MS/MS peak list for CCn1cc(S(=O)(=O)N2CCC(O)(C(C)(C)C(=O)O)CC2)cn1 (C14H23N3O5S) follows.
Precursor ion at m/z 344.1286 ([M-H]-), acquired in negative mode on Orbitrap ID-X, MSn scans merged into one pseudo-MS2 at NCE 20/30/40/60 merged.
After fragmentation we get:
Mz=41.0031, intensity=9.3, label=C2HO- / Mz=63.9623, intensity=3.4, label=O2S- / Mz=67.0301, intensity=9.8, label=C3H3N2- / Mz=69.0345, intensity=31.5, label=C4H5O- / Mz=77.9655, intensity=73.7, label=NO2S-
Mz=78.9733, intensity=5.5, label=HNO2S- / Mz=87.0446, intensity=100.0, label=C4H7O2- / Mz=95.0615, intensity=39.5, label=C5H7N2- / Mz=117.9843, intensity=5.9 / Mz=121.0295, intensity=4.0
Mz=136.0530, intensity=2.9, label=C8H8O2- / Mz=151.0764, intensity=2.6, label=C9H11O2- / Mz=174.0342, intensity=57.5, label=C5H8N3O2S- / Mz=215.0380, intensity=4.1, label=C9H11O4S- / Mz=256.0756, intensity=14.7, label=C10H14N3O3S-
Mz=344.1280, intensity=57.3, label=C14H22N3O5S-
